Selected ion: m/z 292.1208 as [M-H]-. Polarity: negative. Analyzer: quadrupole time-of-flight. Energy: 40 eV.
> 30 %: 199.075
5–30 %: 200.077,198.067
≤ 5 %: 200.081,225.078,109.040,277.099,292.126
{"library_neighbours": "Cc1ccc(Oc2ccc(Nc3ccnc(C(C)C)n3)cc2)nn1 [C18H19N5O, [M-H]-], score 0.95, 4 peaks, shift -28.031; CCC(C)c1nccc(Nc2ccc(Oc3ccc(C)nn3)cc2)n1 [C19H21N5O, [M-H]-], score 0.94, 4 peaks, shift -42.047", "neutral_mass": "293.1277", "candidate_formulas": "C16H15N5O (+1.4 ppm), C13H21F2NO2S (+6.7 ppm), C10H20ClN5O3 (+8.9 ppm); 21 CHNOPSFCl formulas within 10 ppm", "formula": "C16H15N5O", "rdbe": "12", "smiles": "Cc1cc(Nc2ccc(Oc3ccc(C)nn3)cc2)ncn1"}
